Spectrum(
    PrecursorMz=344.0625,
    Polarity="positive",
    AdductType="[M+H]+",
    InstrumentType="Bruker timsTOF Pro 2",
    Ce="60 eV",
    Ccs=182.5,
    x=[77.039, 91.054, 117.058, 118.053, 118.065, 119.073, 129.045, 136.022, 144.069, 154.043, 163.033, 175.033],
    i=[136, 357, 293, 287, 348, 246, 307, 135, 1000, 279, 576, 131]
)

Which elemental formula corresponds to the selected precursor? C17H15ClN3OS+. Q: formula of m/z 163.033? C8H7N2S+. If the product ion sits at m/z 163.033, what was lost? C9H8ClNO. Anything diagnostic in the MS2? 77.039 = phenyl. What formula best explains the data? C17H14ClN3OS. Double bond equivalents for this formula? 12. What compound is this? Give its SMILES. Cc1ccc(NC(=O)CSc2ncnc3ccccc23)c(Cl)c1. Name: N-(2-chloro-4-methylphenyl)-2-(quinazolin-4-ylsulfanyl)acetamide.
